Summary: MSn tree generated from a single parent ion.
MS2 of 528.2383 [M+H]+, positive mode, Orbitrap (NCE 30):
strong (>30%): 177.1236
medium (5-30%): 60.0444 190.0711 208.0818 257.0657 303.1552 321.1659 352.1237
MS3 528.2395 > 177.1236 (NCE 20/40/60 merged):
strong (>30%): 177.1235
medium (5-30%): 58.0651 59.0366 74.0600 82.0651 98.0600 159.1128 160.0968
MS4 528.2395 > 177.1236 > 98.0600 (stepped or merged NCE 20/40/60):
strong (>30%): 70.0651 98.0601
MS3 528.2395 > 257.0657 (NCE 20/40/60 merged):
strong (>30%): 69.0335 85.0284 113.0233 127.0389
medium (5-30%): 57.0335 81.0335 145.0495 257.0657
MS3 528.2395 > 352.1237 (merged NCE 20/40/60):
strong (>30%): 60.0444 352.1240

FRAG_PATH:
C20H38N3O13+ -(C13H21NO10)-> C7H17N2O3+ -(C2H9NO2)-> C5H8NO+
C20H38N3O13+ -(C9H25N3O6)-> C11H13O7+
C20H38N3O13+ -(C7H16N2O3)-> C13H22NO10+
formula	C20H37N3O13
class	Organooxygen compounds / Carbohydrates and carbohydrate conjugates
name	hygromycin b
smiles	CNC1CC(N)C(O)C(OC2OC(CO)C(O)C3OC4(OC(C(N)CO)C(O)C(O)C4O)OC23)C1O
reported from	Streptomyces hygroscopicus
